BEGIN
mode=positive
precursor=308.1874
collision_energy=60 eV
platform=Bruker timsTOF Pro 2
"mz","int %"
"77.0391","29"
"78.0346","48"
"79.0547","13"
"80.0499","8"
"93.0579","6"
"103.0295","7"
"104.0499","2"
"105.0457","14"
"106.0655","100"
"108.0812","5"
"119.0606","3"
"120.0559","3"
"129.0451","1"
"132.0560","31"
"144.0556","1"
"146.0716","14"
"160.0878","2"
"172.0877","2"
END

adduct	[M+H]+
formula	C18H21N5
smiles	CC(c1cccnc1)N1CCCN(c2ncccc2C#N)CC1
name	2-{4-[1-(pyridin-3-yl)ethyl]-1,4-diazepan-1-yl}pyridine-3-carbonitrile
